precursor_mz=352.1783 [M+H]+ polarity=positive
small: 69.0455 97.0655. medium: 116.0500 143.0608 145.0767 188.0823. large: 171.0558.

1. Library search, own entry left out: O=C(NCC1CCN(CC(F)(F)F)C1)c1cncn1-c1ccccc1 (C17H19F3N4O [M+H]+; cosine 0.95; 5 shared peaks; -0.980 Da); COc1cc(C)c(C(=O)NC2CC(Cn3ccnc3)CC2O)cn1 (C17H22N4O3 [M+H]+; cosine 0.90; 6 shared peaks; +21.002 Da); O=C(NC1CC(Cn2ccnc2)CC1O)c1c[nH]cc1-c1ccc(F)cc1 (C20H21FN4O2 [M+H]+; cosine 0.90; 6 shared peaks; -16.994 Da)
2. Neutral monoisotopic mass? 351.1695
3. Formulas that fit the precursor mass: C13H27Cl2N7 (+1.5 ppm), C15H29NO6S (-1.5 ppm), C19H21N5O2 (+4.3 ppm), C11H22F5N5O2 (+4.7 ppm), C16H25N5O2S (-5.3 ppm); 38 CHNOPSFCl formulas within 10 ppm
4. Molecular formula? C19H21N5O2
5. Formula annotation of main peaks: 188.0823 C10H10N3O+; 171.0558 C10H7N2O+; 145.0767 C9H9N2+
6. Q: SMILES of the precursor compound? C1C(Cn2ccnc2)CC(O)C1NC(=O)c1ccc(-c2cn[nH]c2)cc1
7. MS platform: Bruker timsTOF Pro 2
8. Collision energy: 40 eV
9. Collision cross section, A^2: 196.8
